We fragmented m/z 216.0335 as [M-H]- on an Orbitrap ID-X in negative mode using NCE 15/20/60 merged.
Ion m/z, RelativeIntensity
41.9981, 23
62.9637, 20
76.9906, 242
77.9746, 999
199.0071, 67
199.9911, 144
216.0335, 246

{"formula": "C7H9FN3O2P", "diagnostic_ions": "41.9981 = cyanate", "class": "Benzene and substituted derivatives / Benzoic acids and derivatives", "smiles": "NP(N)(=O)NC(=O)c1ccc(F)cc1", "name": "Flurofamide"}
